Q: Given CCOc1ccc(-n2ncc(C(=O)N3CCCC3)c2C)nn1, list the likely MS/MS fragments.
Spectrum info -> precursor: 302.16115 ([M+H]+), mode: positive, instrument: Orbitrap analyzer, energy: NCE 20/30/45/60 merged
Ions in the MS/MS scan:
**DOMINANT [> 30 %]** 203.05620 [C9H7N4O2+], 231.08779 [C11H11N4O2+], 302.16116 [C15H20N5O2+]
**INTERMEDIATE [5–30 %]** 55.05402 [C4H7+], 98.05982 [C5H8NO+], 148.05023 [C7H6N3O+]
